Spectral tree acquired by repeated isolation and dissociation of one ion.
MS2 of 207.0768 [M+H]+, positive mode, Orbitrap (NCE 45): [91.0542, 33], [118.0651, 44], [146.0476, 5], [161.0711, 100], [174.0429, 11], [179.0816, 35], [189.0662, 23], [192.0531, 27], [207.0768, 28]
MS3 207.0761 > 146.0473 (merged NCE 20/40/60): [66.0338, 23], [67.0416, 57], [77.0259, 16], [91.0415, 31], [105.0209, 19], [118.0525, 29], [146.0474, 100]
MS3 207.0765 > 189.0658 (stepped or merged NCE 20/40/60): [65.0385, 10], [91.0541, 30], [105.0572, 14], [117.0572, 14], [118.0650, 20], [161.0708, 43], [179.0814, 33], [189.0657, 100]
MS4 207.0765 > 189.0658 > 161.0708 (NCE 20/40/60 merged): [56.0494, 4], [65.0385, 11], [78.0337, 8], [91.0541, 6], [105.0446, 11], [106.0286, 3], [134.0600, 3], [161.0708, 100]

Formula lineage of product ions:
C10H11N2O3+ -(C2H5O2)-> C8H6N2O+
C10H11N2O3+ -(H2O)-> C10H9N2O2+ -(CO)-> C9H9N2O+
Q: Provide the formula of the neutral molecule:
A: C10H10N2O3
Q: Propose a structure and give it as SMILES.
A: O=C(O)c1cccc(N2CCNC2=O)c1
